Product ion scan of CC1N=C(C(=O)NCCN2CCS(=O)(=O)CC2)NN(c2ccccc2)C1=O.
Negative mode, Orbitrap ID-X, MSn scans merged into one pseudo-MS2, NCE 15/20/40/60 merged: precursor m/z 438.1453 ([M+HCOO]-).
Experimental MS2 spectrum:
67.0297	32	C3H3N2-
92.0502	80	C6H6N-
95.0247	11	C4H3N2O-
117.0454	5	C7H5N2-
133.0113	3
146.0607	3	C9H8NO-
188.0822	60
392.1394	100	C17H22N5O4S-
